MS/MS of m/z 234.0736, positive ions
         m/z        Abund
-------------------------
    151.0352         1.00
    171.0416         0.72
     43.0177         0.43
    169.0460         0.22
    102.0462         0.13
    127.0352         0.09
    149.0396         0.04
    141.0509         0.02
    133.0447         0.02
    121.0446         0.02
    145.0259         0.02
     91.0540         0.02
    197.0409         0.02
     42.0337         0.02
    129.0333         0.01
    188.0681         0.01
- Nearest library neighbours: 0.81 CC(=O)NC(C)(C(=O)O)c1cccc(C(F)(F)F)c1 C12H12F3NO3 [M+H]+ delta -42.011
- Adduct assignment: [M+H]+
- Candidate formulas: C10H10F3NO2 (-0.2 ppm), C8H7N7O2 (+0.9 ppm), C8H15N3OS2 (+2.9 ppm); 6 CHNOPSFCl formulas within 5 ppm
- Which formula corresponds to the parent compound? C10H10F3NO2
- 2D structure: CC(N)(C(=O)O)c1cccc(C(F)(F)F)c1
- Instrument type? Orbitrap ID-X
- Energy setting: NCE 60
